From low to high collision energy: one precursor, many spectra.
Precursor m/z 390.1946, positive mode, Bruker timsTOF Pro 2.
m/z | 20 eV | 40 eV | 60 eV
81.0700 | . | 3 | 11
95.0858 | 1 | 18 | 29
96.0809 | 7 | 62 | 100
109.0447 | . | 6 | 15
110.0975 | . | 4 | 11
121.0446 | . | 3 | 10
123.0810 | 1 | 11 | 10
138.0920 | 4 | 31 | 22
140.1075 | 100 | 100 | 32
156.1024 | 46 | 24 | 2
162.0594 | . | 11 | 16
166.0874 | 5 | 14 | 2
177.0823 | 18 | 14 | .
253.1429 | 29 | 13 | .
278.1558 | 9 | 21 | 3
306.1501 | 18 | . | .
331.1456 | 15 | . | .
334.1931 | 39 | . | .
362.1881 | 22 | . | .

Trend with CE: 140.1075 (C8H14NO+) dominant early, 96.0809 (C6H10N+) dominant late.
1. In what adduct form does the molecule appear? [M+H]+
2. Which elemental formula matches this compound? C19H24FN5O3
3. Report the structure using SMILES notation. Cc1nnnn1C(Cc1ccc(F)cc1)C(=O)N1CCCC(CCC(=O)O)C1
